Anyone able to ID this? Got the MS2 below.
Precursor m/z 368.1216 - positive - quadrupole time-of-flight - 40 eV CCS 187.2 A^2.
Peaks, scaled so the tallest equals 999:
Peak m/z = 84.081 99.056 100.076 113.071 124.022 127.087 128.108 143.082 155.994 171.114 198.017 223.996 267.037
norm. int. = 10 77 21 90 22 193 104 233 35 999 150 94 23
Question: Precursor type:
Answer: [M+H]+
Question: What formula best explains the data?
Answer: C15H21N5O2S2
Question: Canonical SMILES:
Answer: Cc1ccsc1-c1nsc(NC(=O)NCCN2CCCOCC2)n1
